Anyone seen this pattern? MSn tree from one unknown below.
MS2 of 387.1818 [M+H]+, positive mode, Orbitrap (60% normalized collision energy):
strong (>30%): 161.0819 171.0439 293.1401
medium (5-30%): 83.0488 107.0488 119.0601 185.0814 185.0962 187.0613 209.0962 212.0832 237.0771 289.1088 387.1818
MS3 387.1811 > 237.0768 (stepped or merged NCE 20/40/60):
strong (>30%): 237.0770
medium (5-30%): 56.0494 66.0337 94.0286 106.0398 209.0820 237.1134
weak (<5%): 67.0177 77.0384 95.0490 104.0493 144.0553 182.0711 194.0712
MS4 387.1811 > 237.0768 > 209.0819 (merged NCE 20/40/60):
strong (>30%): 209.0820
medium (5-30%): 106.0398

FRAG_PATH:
C23H23N4O2+ -(C10H14O)-> C13H9N4O+ -(CO)-> C12H9N4+
FORMULA	C23H22N4O2
SMILES	CC1(C)CC(=O)C2=C(C1)Nc1nc(-c3ccccc3)nn1C2c1cccc(O)c1
